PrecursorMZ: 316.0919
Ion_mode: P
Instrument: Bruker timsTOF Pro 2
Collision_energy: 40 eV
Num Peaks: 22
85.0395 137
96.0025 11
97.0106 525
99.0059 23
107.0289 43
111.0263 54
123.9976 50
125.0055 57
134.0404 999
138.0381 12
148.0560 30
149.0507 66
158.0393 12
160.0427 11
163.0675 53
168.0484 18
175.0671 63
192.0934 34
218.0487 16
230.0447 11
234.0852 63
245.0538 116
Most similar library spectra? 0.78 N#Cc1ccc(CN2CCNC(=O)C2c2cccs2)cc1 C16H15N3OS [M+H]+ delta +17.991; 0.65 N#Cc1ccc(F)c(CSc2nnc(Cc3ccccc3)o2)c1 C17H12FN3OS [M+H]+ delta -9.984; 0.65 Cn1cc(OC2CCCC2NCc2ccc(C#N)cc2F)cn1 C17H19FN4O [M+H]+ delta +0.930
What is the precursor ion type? [M+H]+
Candidate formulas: C16H14FN3OS (+1.5 ppm), C14H19FNO2PS (-3.8 ppm), C21H11F2N (-4.2 ppm), C10H13N5O7 (+9.9 ppm); 55 CHNOPSFCl formulas within 10 ppm
Give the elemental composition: C16H14FN3OS
Precursor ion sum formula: C16H15FN3OS+
MS2 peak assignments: 245.0538 C13H10FN2S+, 149.0507 C8H6FN2+, 134.0404 C8H5FN+, 97.0106 C5H5S+, 85.0395 C3H5N2O+
Calc. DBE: 11
Assigned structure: N#Cc1ccc(F)c(CN2CCNC(=O)C2c2cccs2)c1
Which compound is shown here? 4-fluoro-3-{[3-oxo-2-(thiophen-2-yl)piperazin-1-yl]methyl}benzonitrile
